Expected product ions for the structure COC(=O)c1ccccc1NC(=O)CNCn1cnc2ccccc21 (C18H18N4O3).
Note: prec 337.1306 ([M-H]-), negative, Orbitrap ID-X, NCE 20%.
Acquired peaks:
strong (>30%): 150.0555 186.0667
medium (5-30%): 131.0610 136.0399 158.0719 305.1039
weak (<5%): 175.0508 278.0931 287.0933
